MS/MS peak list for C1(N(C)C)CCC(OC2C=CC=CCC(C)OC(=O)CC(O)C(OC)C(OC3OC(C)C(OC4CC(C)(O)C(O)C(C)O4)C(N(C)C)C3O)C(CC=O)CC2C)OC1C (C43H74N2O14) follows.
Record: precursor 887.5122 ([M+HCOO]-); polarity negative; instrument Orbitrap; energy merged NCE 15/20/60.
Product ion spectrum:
43.018, 5 = C2H3O-; 73.029, 72 = C3H5O2-; 117.055, 59 = C5H9O3-; 127.040, 6 = C6H7O3-; 161.081, 100 = C7H13O4-;
172.097, 9 = C8H14NO3-; 334.187, 3 = C15H28NO7-; 488.304, 9
